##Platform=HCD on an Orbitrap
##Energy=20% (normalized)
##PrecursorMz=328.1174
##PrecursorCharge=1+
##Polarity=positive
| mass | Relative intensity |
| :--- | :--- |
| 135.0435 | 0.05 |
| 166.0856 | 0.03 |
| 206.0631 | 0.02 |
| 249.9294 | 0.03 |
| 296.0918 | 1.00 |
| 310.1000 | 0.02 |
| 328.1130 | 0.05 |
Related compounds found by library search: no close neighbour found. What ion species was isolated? [M+H]+. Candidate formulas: C18H17NO5 (-1.7 ppm), C19H18FNOS (+2.5 ppm), C9H19F2N7S2 (-3.1 ppm), C11H23ClN3O4P (-4.1 ppm); 26 CHNOPSFCl formulas within 5 ppm. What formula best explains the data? C18H17NO5. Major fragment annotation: 296.0918 C17H14NO4+, 166.0856 C9H12NO2+, 135.0435 C8H7O2+. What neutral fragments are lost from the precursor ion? CH4O (methanol) to 296.0918. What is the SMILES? COC(=O)c1ccc(C)c(NC(=O)C2COc3ccccc3O2)c1.
